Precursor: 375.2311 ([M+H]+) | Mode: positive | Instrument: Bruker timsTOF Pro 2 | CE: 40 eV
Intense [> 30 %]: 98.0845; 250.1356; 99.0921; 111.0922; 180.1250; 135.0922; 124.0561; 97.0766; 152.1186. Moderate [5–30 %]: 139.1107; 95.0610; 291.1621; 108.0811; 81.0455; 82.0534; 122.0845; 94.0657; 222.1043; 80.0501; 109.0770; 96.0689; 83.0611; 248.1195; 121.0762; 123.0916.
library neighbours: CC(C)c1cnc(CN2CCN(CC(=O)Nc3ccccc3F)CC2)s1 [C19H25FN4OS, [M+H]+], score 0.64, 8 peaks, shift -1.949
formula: C19H27FN6O
precursor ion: C19H28FN6O+
fragments: 250.1356 C13H17FN3O+; 135.0922 C8H11N2+; 111.0922 C6H11N2+; 99.0921 C5H11N2+; 98.0845 C5H10N2+
rdbe: 9
smiles: CC(C)(C)n1cc(CN2CCN(CC(=O)Nc3ccccc3F)CC2)nn1
